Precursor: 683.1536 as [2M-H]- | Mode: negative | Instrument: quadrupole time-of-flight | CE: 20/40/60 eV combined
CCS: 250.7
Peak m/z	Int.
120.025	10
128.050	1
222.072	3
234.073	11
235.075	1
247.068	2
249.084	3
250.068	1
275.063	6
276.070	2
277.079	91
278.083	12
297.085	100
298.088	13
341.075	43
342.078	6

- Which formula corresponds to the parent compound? C18H12F2N2O3
- Major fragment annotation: 275.063 C17H8FN2O-; 120.025 C7H3FN-
- Which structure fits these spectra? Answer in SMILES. O=C(NC(C(=O)O)c1ccc(F)cc1F)c1ccc2ncccc2c1
- Which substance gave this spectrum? 2-(2,4-difluorophenyl)-2-[(quinolin-6-yl)formamido]acetic acid
